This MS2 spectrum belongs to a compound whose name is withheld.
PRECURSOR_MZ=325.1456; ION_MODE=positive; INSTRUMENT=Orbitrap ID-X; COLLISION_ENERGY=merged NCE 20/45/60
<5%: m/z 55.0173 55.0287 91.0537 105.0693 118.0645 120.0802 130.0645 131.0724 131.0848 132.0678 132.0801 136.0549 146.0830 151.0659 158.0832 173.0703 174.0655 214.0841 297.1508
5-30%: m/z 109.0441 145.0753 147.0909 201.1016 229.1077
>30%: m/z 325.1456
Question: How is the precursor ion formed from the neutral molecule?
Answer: [M+H]+
Question: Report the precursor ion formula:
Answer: C18H18FN4O+
Question: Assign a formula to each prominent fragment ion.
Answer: 229.1077 C12H13N4O+, 120.0802 C8H10N+, 109.0441 C7H6F+
Question: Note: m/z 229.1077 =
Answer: C12H13N4O+
Question: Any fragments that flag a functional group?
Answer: 109.0441 = fluorobenzyl
Question: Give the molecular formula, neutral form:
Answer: C18H17FN4O
Question: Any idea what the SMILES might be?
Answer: Fc1ccc(Cc2n[nH]c(Nc3cccc(C)c3C)nc2=O)cc1
